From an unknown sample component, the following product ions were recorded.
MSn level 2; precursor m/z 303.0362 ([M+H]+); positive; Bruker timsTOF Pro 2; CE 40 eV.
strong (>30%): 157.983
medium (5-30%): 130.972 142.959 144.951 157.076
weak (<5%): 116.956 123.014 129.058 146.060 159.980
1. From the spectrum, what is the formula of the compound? C15H11ClN2OS
2. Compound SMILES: CN(C(=O)c1ccc(Cl)s1)c1cccc2ncccc12
